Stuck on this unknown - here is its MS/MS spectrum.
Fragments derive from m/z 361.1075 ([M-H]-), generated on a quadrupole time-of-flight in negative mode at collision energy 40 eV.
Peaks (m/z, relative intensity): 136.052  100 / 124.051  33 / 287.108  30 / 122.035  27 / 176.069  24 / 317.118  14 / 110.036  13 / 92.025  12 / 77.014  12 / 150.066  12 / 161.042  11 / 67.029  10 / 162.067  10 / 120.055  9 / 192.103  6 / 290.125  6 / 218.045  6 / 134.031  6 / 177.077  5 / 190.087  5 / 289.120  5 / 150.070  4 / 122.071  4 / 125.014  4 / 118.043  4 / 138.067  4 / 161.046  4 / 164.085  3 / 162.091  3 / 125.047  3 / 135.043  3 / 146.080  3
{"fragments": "287.108 C15H16ClN4-; 136.052 C6H6N3O-; 124.051 C5H6N3O-", "formula": "C17H19ClN4O3", "smiles": "COc1ccnc(N2CCN(Cc3cc(C(=O)O)ccc3Cl)CC2)n1"}
